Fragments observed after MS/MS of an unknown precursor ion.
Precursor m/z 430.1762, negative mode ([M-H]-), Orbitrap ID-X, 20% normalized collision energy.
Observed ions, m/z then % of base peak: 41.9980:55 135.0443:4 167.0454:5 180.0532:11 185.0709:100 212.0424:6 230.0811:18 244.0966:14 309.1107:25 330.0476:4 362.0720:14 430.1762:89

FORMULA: C25H25N3O4
SMILES: n1(C)cc(OCc2cccc(OC)c2)c(=O)cc1C(=O)NCCc1c[nH]c2ccccc12
